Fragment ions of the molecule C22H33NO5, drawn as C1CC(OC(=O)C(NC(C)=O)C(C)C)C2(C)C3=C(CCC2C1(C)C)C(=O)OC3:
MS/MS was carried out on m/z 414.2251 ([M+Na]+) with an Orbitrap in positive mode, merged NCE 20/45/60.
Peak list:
large [> 30 %]	414.2253 [C22H33NNaO5+]
medium [5–30 %]	255.1358 [C15H20NaO2+]	182.0788 [C7H13NNaO3+]	120.0653	102.0547 [C4H8NO2+]	74.0598 [C3H8NO+]	56.0493 [C3H6N+]
